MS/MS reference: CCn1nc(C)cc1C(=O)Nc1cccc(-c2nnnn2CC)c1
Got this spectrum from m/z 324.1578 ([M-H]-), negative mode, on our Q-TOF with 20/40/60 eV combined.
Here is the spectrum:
(81.0462, 43) "C4H5N2-",(158.0365, 32),(252.0893, 20),(253.1100, 18),(268.1208, 8),(296.1522, 25),(324.1583, 100) "C16H18N7O-"
Collision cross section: 181.4
